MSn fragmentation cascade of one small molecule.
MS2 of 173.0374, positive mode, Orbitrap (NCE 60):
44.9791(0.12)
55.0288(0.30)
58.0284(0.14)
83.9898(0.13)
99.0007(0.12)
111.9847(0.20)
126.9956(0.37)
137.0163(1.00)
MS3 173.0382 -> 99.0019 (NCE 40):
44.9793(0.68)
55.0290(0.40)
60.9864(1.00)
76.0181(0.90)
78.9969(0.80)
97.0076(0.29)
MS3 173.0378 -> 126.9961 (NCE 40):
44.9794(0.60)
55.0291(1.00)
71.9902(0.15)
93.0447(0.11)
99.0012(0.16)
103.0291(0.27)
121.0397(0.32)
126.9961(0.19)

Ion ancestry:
C6H9N2O2S+ -(C3H6O2)-> C3H3N2S+
C6H9N2O2S+ -(C2H6O)-> C4H3N2OS+
ADDUCT: [M+H]+
FORMULA: C6H8N2O2S
SMILES: CCNc1scnc1C(=O)O
NAME: 5-(ethylamino)-1,3-thiazole-4-carboxylic acid
